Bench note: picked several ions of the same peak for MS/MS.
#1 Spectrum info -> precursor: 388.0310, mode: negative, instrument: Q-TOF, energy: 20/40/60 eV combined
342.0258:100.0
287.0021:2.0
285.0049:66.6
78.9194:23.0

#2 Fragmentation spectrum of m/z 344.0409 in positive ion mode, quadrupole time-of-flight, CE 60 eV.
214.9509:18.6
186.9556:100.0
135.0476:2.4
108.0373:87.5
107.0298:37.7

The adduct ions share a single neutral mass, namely 343.0328 from 388.0310 as [M+HCOO]-, 343.0336 from 344.0409 as [M+H]+.
MolecularFormula: C13H15BrFN3O2
Assign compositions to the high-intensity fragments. from the [M+H]+ precursor, 214.9509 C8H5BrFO+, 186.9556 C7H5BrF+, 108.0373 C7H5F+, 107.0298 C7H4F+
Enter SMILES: CNC(=O)NC1CN(C(=O)c2cc(F)cc(Br)c2C)C1
